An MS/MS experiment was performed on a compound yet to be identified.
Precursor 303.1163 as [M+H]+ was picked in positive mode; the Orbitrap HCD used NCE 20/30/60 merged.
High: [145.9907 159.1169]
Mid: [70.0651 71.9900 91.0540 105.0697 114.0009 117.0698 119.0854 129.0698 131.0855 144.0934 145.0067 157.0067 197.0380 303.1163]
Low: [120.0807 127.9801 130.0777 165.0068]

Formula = C16H18N2O2S
Groups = amide, benzene ring, pyrrolidine, thiazole
Smiles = Cc1cccc(C2CCCN2C(=O)c2csc(=O)[nH]2)c1C
